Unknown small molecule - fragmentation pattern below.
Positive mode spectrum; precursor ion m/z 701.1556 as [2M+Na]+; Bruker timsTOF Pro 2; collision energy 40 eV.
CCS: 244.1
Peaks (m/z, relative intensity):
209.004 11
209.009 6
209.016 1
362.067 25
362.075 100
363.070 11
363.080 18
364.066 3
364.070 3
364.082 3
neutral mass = 339.0824
precursor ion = C26H34N10NaO4S4+
formula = C13H17N5O2S2
rdbe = 8
groups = thioether, pyrrolidine, pyrimidine
smiles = Cn1c(CSc2nnc(N3CCCC3)s2)cc(=O)n(C)c1=O
